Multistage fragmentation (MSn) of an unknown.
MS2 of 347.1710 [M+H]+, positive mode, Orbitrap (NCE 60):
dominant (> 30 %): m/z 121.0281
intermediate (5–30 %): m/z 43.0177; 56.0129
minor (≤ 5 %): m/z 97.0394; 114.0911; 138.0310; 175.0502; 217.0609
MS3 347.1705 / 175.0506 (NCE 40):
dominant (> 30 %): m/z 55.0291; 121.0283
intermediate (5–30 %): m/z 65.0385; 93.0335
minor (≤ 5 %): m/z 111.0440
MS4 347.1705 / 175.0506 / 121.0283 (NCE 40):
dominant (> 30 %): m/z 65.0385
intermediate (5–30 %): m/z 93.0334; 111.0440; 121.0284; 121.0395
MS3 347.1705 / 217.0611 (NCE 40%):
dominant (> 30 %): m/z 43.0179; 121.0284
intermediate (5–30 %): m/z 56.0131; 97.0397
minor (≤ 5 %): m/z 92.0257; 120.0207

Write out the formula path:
C17H23N4O4+, minus C8H16N2O2 gives C9H7N2O2+, minus C2H2N2 gives C7H5O2+
C17H23N4O4+, minus C6H14N2O gives C11H9N2O3+
{"formula": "C17H22N4O4", "smiles": "Cc1nc(COc2ccccc2C(=O)NCC2CN(C)CCO2)no1"}
